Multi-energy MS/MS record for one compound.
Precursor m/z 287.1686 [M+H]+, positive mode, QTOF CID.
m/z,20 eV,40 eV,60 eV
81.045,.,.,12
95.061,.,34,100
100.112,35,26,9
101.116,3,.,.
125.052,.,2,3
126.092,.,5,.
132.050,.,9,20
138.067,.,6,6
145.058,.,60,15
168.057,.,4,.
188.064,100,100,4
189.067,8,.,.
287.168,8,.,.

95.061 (C5H7N2+) becomes the base peak at high energy, while 188.064 (C7H8F2N3O+) holds that role at low energy.
Peak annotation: 188.064 C7H8F2N3O+; 145.058 C6H7F2N2+; 132.050 C5H6F2N2+; 100.112 C6H14N+; 95.061 C5H7N2+; 81.045 C4H5N2+. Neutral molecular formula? C13H20F2N4O. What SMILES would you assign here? CC1CCN(C(=O)NCCc2nccn2C(F)F)CC1. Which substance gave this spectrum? N-{2-[1-(difluoromethyl)-1H-imidazol-2-yl]ethyl}-4-methylpiperidine-1-carboxamide.
